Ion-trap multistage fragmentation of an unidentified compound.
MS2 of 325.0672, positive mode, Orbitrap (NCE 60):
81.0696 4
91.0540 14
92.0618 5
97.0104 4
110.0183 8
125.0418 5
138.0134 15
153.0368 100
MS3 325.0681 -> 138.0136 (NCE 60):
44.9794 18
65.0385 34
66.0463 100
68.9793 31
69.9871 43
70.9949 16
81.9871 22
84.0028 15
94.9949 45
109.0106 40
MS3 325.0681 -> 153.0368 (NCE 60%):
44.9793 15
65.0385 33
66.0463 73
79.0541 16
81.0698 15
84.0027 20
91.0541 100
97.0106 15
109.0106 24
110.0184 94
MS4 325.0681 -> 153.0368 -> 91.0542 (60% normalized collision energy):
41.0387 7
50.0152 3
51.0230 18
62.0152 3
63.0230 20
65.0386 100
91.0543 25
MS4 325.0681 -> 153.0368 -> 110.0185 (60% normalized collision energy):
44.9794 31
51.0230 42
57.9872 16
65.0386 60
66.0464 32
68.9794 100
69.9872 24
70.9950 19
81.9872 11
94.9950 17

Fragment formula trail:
C14H17N2O3S2+ -(C7H11N2O2S)-> C7H6OS+
C14H17N2O3S2+ -(C6H8N2O2S)-> C8H9OS+ -(CH2OS)-> C7H7+
C14H17N2O3S2+ -(C6H8N2O2S)-> C8H9OS+ -(C2H3O)-> C6H6S+
ADDUCT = [M+H]+
FORMULA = C14H16N2O3S2
SMILES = CCc1sc(C(=O)NCc2nc(C)c(C(=O)O)s2)cc1C
